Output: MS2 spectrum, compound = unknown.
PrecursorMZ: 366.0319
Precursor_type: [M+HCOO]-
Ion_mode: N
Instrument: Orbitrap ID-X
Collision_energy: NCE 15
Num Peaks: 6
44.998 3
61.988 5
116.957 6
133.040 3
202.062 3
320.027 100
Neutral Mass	321.0339
Precursor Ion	C15H13ClN3O4S-
Fragments	320.027 C14H11ClN3O2S-; 202.062 C10H8N3O2-; 133.040 C7H5N2O-; 116.957 C4H2ClS-
Neutral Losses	CH2O2 (formic acid from the adduct) to 320.027
Formula	C14H12ClN3O2S
Rdbe	10
Groups	amide, furan, thiophene, pyrazole, aryl chloride
Smiles	O=C(NCCn1cc(-c2ccoc2)cn1)c1ccc(Cl)s1
